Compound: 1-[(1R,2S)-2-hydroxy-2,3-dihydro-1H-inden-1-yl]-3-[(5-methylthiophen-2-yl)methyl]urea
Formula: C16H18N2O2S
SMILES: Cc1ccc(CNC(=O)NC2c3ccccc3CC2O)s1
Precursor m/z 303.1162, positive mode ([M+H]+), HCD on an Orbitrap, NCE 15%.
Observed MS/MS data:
abundant, over 30%:
111.026	133.065	150.091	171.059
less abundant, 5 to 30%:
73.040	303.116
low abundance, up to 5%:
205.097
